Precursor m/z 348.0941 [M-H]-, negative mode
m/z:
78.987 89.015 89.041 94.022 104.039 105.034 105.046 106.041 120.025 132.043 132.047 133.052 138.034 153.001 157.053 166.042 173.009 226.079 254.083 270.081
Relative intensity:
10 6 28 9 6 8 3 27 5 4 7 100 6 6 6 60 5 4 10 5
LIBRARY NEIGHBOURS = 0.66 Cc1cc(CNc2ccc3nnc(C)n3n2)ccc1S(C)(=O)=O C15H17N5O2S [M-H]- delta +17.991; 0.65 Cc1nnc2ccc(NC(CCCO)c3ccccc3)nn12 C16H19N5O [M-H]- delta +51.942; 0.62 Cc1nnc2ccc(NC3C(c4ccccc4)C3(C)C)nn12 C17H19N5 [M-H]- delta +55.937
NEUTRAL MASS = 349.1009
FORMULA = C15H16FN5O2S
SMILES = c1c(C(C)Nc2ccc3nnc(C)n3n2)ccc(S(C)(=O)=O)c1F
NAME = N-[1-(3-fluoro-4-methanesulfonylphenyl)ethyl]-3-methyl-[1,2,4]triazolo[4,3-b]pyridazin-6-amine
INSTRUMENT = Bruker timsTOF Pro 2
COLLISION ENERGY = 60 eV
CCS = 181.5
